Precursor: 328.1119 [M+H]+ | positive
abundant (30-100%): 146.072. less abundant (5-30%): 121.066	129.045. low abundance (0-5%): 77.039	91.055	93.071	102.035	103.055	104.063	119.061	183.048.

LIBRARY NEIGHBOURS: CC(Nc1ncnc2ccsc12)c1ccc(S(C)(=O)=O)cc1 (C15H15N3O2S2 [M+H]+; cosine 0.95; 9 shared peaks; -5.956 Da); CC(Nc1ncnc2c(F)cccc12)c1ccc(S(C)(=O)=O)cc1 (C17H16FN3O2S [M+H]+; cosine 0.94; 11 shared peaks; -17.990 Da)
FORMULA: C17H17N3O2S
FRAGMENTS: 146.072 C8H8N3+; 129.045 C8H5N2+
SMILES: CC(Nc1ncnc2ccccc12)c1ccc(S(C)(=O)=O)cc1
NAME: N-[1-(4-methanesulfonylphenyl)ethyl]quinazolin-4-amine
INSTRUMENT: Bruker timsTOF Pro 2
COLLISION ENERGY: 40 eV
CCS: 185.5
